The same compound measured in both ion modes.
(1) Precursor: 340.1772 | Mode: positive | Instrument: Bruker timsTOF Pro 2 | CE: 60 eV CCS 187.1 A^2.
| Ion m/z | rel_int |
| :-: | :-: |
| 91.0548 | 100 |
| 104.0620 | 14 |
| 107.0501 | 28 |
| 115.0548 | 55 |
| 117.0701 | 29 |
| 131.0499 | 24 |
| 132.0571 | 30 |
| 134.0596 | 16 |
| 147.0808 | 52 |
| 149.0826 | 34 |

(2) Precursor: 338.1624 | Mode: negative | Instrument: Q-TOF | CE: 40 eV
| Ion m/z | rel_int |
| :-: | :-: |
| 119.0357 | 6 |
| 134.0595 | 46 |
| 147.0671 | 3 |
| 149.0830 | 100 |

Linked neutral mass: 339.1699 from 340.1772 as [M+H]+; 339.1697 from 338.1624 as [M-H]-
FORMULA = C18H21N5O2
FRAGMENTS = from the [M+H]+ precursor, 149.0826 C7H9N4+, 147.0808 C10H11O+, 132.0571 C7H6N3+, 115.0548 C9H7+, 91.0548 C7H7+
SMILES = CCc1nn(C)c2[nH]nc(NC(=O)C3CCc4ccc(OC)cc43)c12
NAME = N-{4-ethyl-6-methyl-1H,6H-[1,2]diazolo[3,4-c]pyrazol-3-yl}-6-methoxy-2,3-dihydro-1H-indene-1-carboxamide
